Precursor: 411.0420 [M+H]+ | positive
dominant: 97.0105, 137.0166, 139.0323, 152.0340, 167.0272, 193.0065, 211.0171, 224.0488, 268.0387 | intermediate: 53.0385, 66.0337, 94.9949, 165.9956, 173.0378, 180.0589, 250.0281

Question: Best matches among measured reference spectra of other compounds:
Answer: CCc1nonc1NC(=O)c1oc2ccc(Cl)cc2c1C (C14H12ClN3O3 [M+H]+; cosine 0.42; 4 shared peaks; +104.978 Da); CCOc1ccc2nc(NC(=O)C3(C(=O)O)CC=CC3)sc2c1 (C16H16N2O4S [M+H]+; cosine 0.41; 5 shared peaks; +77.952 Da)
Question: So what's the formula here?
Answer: C15H14N4O6S2
Question: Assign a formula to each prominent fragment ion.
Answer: 268.0387 C10H10N3O4S+; 224.0488 C9H10N3O2S+; 211.0171 C8H7N2O3S+; 193.0065 C8H5N2O2S+; 167.0272 C7H7N2OS+; 152.0340 C7H6NO3+; 139.0323 C6H7N2S+; 137.0166 C6H5N2S+
Question: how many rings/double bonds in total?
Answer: 11
Question: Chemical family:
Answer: Organoheterocyclic compounds > Lactams > Beta lactams
Question: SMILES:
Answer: Nc1nc(C(=CCC(=O)O)C(=O)NC2C(=O)N3C(C(=O)O)=CCSC23)cs1
Question: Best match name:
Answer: ceftibuten
Question: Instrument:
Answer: Orbitrap ID-X, MSn scans merged into one pseudo-MS2
Question: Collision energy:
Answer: stepped or merged NCE 20/30/40/60
